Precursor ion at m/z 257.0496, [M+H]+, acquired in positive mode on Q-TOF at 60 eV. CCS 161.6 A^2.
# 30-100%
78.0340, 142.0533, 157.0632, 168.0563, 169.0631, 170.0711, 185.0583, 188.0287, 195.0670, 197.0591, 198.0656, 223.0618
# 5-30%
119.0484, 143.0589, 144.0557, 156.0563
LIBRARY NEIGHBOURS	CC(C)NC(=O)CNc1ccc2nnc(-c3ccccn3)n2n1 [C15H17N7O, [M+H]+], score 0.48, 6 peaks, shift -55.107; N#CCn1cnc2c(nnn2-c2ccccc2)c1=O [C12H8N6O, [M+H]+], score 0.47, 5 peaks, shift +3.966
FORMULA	C12H8N4OS
PRECURSOR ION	C12H9N4OS+
FRAGMENTS	156.0563 C9H6N3+, 144.0557 C8H6N3+
SMILES	O=c1[nH]c(C=Cc2cncs2)nc2cnccc12
